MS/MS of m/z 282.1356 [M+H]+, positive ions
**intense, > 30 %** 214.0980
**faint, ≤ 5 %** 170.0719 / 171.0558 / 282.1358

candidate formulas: C15H15N5O (+2.4 ppm), C14H20ClN3O (-4.1 ppm), C9H17F2N5O3 (-5.8 ppm), C10H15F4N5 (+7.0 ppm); 17 CHNOPSFCl formulas within 10 ppm
formula: C15H15N5O
smiles: O=C(NCCn1ccnc1)c1cc(-c2ccccc2)[nH]n1
instrument: Bruker timsTOF Pro 2
collision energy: 20 eV
ccs: 171.7
